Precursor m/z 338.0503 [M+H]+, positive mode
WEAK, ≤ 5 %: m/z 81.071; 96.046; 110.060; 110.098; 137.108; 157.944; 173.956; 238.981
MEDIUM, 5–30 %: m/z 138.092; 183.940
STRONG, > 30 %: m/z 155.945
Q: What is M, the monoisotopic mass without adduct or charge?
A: 337.0426
Q: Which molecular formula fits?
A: C14H16BrN3O2
Q: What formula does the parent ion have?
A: C14H17BrN3O2+
Q: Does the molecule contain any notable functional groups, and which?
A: amide; lactam; pyridine; piperidine; aryl bromide
Q: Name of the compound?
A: (4aR,7aS)-1-(3-bromopyridine-2-carbonyl)-6-methyl-octahydro-1H-pyrrolo[3,4-b]pyridin-5-one
Q: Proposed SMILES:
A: CN1CC2C(CCCN2C(=O)c2ncccc2Br)C1=O
Q: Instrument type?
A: Bruker timsTOF Pro 2
Q: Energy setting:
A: 40 eV
Q: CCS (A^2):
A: 163.1
